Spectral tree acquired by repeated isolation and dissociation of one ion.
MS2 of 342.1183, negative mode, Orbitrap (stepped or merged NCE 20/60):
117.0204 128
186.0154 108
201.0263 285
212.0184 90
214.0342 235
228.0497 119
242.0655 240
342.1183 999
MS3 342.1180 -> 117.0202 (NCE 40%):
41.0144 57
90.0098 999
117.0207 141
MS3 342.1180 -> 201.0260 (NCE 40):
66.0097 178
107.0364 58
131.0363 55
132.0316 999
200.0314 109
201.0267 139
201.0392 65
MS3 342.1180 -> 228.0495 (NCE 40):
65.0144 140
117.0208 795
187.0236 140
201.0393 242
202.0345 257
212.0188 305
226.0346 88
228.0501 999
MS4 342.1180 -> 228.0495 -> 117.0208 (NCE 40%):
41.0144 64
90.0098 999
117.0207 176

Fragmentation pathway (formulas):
C14H15F3N5O2- -(C9H14F3NO2)-> C5HN4-
C14H15F3N5O2- -(C6H10O2)-> C8H5F3N5- -(C3H4F3N)-> C5HN4-
Question: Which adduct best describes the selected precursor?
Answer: [M-H]-
Question: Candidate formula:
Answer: C14H16F3N5O2
Question: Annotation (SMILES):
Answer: FC(F)(F)c1nc(N2CCOC3(CCCOC3)C2)c2[nH]cnc2n1
